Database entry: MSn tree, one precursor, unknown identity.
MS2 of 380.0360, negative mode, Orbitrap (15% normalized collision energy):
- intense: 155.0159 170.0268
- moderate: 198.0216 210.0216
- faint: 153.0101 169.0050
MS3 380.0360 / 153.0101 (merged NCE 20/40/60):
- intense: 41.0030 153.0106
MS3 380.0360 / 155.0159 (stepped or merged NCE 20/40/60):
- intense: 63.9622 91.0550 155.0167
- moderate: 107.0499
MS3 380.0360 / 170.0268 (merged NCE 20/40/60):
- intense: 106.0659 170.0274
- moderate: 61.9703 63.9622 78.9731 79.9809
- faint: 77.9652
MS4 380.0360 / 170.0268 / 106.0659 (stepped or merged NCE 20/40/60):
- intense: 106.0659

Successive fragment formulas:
C17H15ClNO5S-, minus C14H8ClO gives C3H7NO4S-
C17H15ClNO5S-, minus C10H7ClO3 gives C7H8NO2S-
Adduct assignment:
[M-H]-
Which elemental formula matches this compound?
C17H16ClNO5S
Translate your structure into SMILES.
Cc1ccc(S(=O)(=O)NCC(=O)OCC(=O)c2ccccc2Cl)cc1
